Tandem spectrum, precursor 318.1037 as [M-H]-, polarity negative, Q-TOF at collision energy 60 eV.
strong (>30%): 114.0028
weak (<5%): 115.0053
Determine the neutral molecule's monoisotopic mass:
319.1103
Possible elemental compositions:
C12H11F2N9 (+1.3 ppm), C14H17N5O2S (+2.1 ppm), C11H21N5O2S2 (-8.4 ppm); 55 CHNOPSFCl formulas within 10 ppm
What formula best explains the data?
C14H17N5O2S
Can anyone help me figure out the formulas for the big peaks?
114.0028 C4H4NOS-
Fragment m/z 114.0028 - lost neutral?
C10H12N4O
Predicted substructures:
amide, nitrile, pyrazole, thiazole
Best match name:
N-[1-(3-cyanopropyl)-1H-pyrazol-3-yl]-3-(4-methyl-2-oxo-2,3-dihydro-1,3-thiazol-3-yl)propanamide
Canonical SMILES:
C(#N)CCCn1ccc(NC(=O)CCn2c(C)csc2=O)n1
